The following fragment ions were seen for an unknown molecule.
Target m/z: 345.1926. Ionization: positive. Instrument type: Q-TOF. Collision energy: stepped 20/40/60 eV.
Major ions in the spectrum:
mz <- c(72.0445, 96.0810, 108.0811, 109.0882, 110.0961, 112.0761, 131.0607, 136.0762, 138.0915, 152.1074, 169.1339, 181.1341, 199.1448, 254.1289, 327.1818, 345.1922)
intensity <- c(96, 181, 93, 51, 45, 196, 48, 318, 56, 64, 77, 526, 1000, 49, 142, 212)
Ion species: [M+H]+. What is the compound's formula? C18H24N4O3. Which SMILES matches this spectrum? CN(C)C(=O)CC1(O)CCCN(Cc2nc(-c3ccccc3)no2)C1.
